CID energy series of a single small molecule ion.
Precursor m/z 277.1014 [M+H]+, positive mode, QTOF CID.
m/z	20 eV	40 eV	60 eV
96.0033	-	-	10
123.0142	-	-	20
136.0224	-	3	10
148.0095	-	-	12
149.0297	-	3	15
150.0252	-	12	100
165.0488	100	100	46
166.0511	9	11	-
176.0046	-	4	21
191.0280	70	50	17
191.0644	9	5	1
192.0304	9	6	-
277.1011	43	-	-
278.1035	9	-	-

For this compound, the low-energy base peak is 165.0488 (C8H9N2S+) and the high-energy base peak is 150.0252 (C7H6N2S+).
Formula	C14H16N2O2S
Smiles	C1CC(C(=O)N=c2sc3ccccc3n2C)C(C)O1
Name	2-methyl-N-(3-methyl-2,3-dihydro-1,3-benzothiazol-2-ylidene)oxolane-3-carboxamide
